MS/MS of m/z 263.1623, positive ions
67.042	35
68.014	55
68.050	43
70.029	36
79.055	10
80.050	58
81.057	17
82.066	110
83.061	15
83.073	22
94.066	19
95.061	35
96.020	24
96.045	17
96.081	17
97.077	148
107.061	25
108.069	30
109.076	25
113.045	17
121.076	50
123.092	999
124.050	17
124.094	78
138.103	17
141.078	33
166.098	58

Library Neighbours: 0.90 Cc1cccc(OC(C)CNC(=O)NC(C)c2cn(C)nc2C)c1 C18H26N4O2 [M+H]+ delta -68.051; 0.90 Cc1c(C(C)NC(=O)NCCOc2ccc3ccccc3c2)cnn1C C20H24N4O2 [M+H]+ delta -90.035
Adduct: [M+H]+
Formula: C12H18N6O
Precursor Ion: C12H19N6O+
Fragments: 166.098 C8H12N3O+; 123.092 C7H11N2+; 97.077 C5H9N2+
Smiles: CCn1nncc1C(=O)NC(C)c1cn(C)nc1C
Name: N-[1-(1,3-dimethyl-1H-pyrazol-4-yl)ethyl]-1-ethyl-1H-1,2,3-triazole-5-carboxamide
Instrument: Bruker timsTOF Pro 2
Collision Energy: 40 eV
Ccs: 170.3
